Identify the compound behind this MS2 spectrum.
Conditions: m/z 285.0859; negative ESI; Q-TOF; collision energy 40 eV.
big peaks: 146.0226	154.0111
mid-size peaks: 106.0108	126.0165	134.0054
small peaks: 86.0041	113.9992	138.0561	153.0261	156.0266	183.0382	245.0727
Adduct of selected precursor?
[M-H]-
Identify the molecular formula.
C13H13F3N2O2
Proposed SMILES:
CC1CC1C(=O)NCC(=O)Nc1ccc(F)c(F)c1F
